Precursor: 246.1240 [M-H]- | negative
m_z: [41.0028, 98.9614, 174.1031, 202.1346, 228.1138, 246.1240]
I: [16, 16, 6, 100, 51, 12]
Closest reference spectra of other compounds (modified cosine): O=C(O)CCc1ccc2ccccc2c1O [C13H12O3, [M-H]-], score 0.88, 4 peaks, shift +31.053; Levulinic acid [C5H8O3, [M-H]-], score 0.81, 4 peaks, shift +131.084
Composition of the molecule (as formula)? C13H17N3O2
Main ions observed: 228.1138 C13H14N3O-, 202.1346 C12H16N3-, 174.1031 C10H12N3-, 41.0028 C2HO-
What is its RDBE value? 7
Structure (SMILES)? Cc1nc2c(c(C)nn2C)c(C)c1CCC(=O)O
MS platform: Orbitrap ID-X
Which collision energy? NCE 30
